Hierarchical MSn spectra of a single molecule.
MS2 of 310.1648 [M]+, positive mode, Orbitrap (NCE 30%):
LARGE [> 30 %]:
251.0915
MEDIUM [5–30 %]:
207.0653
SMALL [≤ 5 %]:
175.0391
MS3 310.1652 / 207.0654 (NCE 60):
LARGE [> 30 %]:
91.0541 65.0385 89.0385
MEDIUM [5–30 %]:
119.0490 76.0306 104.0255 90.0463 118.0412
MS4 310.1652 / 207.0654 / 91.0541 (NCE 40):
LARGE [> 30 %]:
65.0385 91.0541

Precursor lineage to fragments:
C16H24NO5+, minus C5H13NO gives C11H11O4+, minus C4H4O4 gives C7H7+
FORMULA	C16H24NO5+
CLASS	Cinnamic acids and derivatives / Hydroxycinnamic acids and derivatives
NP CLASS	Shikimates and Phenylpropanoids > Phenylpropanoids (C6-C3) > Cinnamic acids and derivatives
NAME	sinapine iodide
SMILES	COc1cc(C=CC(=O)OCC[N+](C)(C)C)cc(OC)c1O
MAIN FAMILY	Brassicaceae
